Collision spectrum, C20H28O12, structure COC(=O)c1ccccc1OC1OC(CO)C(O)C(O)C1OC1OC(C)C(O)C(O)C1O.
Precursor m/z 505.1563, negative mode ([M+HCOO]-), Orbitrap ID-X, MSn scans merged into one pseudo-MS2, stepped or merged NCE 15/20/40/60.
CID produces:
high | 151.0400 [C8H7O3-]
mid | 59.0136 [C2H3O2-] 91.0188 [C6H3O-] 93.0345 [C6H5O-] 121.0295 [C7H5O2-] 459.1487 [C20H27O12-]
low | 71.0137 [C3H3O2-] 92.0267 [C6H4O-] 101.0243 [C4H5O3-] 119.0138 [C7H3O2-] 137.0244 [C7H5O3-] 161.0455 [C6H9O5-] 299.0759 [C13H15O8-]
